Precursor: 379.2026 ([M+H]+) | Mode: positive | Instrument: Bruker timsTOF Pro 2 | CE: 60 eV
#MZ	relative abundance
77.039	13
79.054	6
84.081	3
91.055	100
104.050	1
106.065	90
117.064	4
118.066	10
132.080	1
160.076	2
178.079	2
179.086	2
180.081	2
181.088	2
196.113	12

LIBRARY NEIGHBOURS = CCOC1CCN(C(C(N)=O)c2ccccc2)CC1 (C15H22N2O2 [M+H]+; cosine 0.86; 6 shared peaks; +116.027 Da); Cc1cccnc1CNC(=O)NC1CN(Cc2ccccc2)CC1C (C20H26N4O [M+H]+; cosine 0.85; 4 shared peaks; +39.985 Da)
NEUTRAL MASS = 378.1943
FORMULA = C23H26N2O3
PRECURSOR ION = C23H27N2O3+
DIAGNOSTIC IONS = 91.055 = benzyl/tropylium, 84.081 = tetrahydropyridinium (piperidine type), 77.039 = phenyl
SMILES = O=C(C1CC(=O)N(c2ccccc2)C1)N1CCC(OCc2ccccc2)CC1
